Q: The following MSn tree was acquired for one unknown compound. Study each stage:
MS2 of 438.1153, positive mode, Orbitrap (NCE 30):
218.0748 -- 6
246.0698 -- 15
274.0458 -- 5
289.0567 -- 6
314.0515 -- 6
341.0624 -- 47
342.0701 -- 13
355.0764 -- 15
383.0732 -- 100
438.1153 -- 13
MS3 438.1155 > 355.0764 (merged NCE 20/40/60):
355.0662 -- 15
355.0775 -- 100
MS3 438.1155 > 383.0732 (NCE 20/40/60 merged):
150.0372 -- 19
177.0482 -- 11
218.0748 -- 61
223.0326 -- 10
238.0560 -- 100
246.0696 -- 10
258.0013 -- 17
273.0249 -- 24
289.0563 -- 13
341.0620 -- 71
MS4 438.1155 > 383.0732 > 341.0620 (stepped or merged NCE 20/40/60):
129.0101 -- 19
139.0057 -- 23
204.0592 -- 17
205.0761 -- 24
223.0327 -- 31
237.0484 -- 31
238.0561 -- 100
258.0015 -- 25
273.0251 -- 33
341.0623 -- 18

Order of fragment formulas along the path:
C22H21ClN5OS+ -(C4H5NO)-> C18H16ClN4S+
C22H21ClN5OS+ -(C3H5N)-> C19H16ClN4OS+ -(C2H2O)-> C17H14ClN4S+
1. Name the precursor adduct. [M+H]+
2. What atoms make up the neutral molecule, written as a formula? C22H20ClN5OS
3. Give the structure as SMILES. C#CCNC(=O)CC1N=C(c2ccc(Cl)cc2)c2c(sc(C)c2C)-n2c(C)nnc21
4. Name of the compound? (+)-JQ1 PA
